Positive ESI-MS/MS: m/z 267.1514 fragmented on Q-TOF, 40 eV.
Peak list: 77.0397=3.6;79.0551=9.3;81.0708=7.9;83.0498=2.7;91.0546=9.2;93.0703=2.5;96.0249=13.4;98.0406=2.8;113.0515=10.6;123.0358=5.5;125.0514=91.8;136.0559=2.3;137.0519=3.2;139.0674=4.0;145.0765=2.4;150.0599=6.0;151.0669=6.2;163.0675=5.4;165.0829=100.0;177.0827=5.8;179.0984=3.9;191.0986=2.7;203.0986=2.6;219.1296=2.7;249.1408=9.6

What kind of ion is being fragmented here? [M+H]+
Neutral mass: 266.1431
Identify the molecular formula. C14H19FN2O2
Annotation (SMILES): c1ccnc(N2CCCC2C2COCCC2O)c1F
